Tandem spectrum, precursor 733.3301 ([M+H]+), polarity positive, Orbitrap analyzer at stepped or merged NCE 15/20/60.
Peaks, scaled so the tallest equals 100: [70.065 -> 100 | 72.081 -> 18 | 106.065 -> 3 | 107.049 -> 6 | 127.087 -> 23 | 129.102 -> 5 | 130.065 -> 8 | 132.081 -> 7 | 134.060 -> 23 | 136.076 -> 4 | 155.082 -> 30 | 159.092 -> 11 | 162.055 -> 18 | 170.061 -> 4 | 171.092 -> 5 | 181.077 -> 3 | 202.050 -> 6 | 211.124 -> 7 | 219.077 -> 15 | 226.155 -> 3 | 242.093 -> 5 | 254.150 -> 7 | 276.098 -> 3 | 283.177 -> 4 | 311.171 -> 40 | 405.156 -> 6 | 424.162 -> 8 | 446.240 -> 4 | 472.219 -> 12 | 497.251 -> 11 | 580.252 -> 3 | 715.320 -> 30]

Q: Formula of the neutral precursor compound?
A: C36H44N8O9
Q: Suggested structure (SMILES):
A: c12ccccc1c(CC1NC(=O)CNC(=O)C(C(O)c3ccc(O)cc3)NC(=O)CNC(=O)C(C(C)C)NC(=O)CNC(=O)C3CCCN3C1=O)c[nH]2
Q: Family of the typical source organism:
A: Trichocomaceae
